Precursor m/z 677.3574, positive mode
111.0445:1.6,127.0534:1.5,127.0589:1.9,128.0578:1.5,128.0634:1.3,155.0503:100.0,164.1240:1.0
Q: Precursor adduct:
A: [2M+H]+
Q: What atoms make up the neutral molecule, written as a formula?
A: C19H22N4O2
Q: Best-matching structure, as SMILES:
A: c1ccc2c(C(=O)NC(C)(C)c3noc(CN(C)C)n3)cccc2c1
Q: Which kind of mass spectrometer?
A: Bruker timsTOF Pro 2
Q: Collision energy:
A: 60 eV
Q: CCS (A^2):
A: 259.2
